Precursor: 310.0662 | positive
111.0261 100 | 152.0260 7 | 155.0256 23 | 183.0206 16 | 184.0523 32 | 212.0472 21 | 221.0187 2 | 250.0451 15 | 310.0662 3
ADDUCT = [M+H]+
CANDIDATE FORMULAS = C8H15F3NO6P (0.0 ppm), C15H16ClNO2S (-0.3 ppm), C13H10ClF2N5 (-1.2 ppm); 34 CHNOPSFCl formulas within 5 ppm
FORMULA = C15H16ClNO2S
SMILES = s1cccc1CCNC(C(=O)OC)c1ccccc1Cl
INSTRUMENT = Orbitrap ID-X
COLLISION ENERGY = NCE 30
